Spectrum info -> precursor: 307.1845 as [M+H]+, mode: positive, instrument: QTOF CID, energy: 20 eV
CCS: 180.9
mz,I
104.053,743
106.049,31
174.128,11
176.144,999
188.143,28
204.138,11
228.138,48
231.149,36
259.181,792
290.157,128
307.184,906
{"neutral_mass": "306.1766", "precursor_ion": "C17H27N2OS+", "fragments": "290.157 C17H24NOS+; 259.181 C16H23N2O+; 231.149 C14H19N2O+; 228.138 C15H18NO+; 176.144 C12H18N+; 104.053 C4H10NS+", "neutral_losses": "H3N (ammonia) to 290.157, CH4S (methanethiol) to 259.181", "formula": "C17H26N2OS", "groups": "amide; primary amine; thioether; benzene ring; pyrrolidine", "smiles": "CSCCC(N)C(=O)N1CC(c2ccccc2)C(C)(C)C1"}
